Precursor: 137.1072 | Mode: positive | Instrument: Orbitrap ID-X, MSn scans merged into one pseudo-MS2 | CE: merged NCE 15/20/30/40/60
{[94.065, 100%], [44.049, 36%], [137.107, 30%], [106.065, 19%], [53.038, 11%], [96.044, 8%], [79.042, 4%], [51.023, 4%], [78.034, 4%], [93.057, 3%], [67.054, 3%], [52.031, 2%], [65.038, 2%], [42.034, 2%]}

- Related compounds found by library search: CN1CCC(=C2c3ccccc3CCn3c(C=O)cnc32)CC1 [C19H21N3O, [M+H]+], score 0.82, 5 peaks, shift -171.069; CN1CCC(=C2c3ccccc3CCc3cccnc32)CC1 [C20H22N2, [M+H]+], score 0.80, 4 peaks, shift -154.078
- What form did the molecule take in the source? [M+H]+
- Formula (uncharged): C8H12N2
- Chemical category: Organonitrogen compounds / Amines
- Identify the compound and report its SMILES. c1cccnc1CCNC
- Identified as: betahistine
- Which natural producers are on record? Caenorhabditis elegans
